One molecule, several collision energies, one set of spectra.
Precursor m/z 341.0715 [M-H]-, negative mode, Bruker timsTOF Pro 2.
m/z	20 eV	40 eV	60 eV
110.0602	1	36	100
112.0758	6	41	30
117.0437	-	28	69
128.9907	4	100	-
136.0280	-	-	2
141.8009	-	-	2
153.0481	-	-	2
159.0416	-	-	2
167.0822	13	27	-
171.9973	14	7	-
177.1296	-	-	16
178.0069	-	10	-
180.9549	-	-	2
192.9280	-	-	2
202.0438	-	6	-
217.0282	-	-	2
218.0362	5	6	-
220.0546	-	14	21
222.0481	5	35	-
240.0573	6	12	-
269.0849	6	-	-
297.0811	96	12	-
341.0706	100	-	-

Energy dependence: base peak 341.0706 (C15H15ClFN2O4-) at low CE -> 110.0602 (C6H8NO-) at high CE.
1. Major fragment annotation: 297.0811 C14H15ClFN2O2-, 222.0481 C12H10ClFN-, 178.0069 C9H5ClNO-, 171.9973 C7H4ClFNO-, 167.0822 C8H11N2O2-, 128.9907 C6H3ClF-, 112.0758 C6H10NO-, 110.0602 C6H8NO-
2. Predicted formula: C15H16ClFN2O4
3. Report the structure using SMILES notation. CNC(=O)C1CCC(C(=O)O)N(C(=O)c2cc(F)cc(Cl)c2)C1
